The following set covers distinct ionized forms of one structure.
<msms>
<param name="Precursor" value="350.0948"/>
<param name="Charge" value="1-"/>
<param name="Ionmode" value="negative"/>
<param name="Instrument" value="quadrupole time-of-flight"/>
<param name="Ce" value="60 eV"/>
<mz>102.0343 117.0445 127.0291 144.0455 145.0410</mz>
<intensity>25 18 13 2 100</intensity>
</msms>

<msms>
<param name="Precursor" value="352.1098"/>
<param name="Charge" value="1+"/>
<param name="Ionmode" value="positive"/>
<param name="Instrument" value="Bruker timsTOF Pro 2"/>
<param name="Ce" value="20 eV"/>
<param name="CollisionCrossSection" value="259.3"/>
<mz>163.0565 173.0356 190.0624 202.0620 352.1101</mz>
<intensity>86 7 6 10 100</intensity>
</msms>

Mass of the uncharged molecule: 351.1021 from 350.0948 as [M-H]-, 351.1025 from 352.1098 as [M+H]+.
Best-fit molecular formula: C19H14FN3O3
Which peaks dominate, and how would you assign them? from the [M-H]- precursor, 145.0410 C8H5N2O-, 127.0291 C8H3N2-, 117.0445 C7H5N2-
What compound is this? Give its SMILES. Cc1c(CNC(=O)c2n[nH]c(=O)c3ccccc23)oc2ccc(F)cc12
Common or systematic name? N-[(5-fluoro-3-methyl-1-benzofuran-2-yl)methyl]-4-oxo-3,4-dihydrophthalazine-1-carboxamide
